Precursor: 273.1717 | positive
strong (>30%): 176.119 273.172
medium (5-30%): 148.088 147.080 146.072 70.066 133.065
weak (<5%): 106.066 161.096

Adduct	[M+H]+
Formula	C15H20N4O
Smiles	CCn1c(NC(=O)C2CCCN2)nc2cc(C)ccc21
Instrument	Bruker timsTOF Pro 2
Collision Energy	20/40/60 eV combined
Ccs	168.8
